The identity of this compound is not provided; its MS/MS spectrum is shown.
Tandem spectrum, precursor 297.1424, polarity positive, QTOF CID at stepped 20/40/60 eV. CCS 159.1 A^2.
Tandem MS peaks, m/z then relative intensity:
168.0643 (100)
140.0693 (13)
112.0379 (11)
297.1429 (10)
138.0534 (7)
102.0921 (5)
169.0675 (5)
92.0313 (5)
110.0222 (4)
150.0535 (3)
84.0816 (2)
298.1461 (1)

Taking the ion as [M+H]+, the neutral mass is 297.1424 - 1.0073 = 296.1351 Da.
27 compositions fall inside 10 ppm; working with C12H19F3N2O3 (+1.2 ppm; RDBE 3).
Which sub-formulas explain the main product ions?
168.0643 C6H9F3NO+, loss of C6H11NO2
140.0693 C5H9F3N+, loss of C7H11NO3
138.0534 C5H7F3N+, loss of C7H13NO3
112.0379 C3H5F3N+, loss of C9H15NO3
102.0921 C5H12NO+, loss of C7H8F3NO2
Structural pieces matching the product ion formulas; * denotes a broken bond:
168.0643 *C1COCCN1CC(F)(F)F
112.0379 *CN(*)CC(F)(F)F
102.0921 *N1CCC(C)(O)C1
The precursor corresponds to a C12H19F3N2O3 species with structure CC1(O)CCN(C(=O)C2COCCN2CC(F)(F)F)C1.
